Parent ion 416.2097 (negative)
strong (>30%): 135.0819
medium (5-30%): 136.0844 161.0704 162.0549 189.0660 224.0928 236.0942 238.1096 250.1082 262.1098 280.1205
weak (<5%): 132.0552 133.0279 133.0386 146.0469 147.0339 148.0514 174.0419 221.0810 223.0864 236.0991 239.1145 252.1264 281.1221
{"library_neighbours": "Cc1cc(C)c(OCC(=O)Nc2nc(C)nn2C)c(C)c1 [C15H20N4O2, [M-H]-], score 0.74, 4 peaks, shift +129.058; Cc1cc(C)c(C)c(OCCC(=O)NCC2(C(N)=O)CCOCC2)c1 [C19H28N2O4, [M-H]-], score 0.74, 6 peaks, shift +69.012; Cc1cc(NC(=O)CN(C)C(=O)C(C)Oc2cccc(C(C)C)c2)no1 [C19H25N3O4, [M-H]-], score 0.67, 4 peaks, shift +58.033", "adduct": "[M-H]-", "candidate_formulas": "C17H32F4N3O2P (+0.4 ppm), C24H27N5O2 (+1.2 ppm), C16H28F5N5O2 (+1.6 ppm), C15H36ClN5O4S (-1.6 ppm), C16H37ClN3O5P (+2.5 ppm); 82 CHNOPSFCl formulas within 10 ppm", "formula": "C24H27N5O2", "fragments": "280.1205 C15H14N5O-; 262.1098 C15H12N5-; 250.1082 C14H12N5-; 238.1096 C13H12N5-; 236.0942 C13H10N5-; 224.0928 C12H10N5-; 135.0819 C9H11O-", "groups": "alcohol; benzene ring; imidazole; pyrimidine", "smiles": "C(C(O)COc1c(C)ccc(C)c1C)n1cnc2c(NCc3ccccc3)ncnc21", "instrument": "Bruker timsTOF Pro 2", "collision_energy": "40 eV", "ccs": "208.8"}
